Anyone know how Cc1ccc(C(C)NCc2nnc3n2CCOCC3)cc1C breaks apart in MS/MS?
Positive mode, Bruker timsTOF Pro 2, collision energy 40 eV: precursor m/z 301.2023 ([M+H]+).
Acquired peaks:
over 30% | 169.109 [C7H13N4O+]; 152.082 [C7H10N3O+]; 140.082 [C6H10N3O+]; 133.102 [C10H13+]
5 to 30% | 131.086 [C10H11+]; 105.071 [C8H9+]; 96.056 [C4H6N3+]; 91.055 [C7H7+]
up to 5% | 118.078 [C9H10+]; 117.071 [C9H9+]; 115.054 [C9H7+]
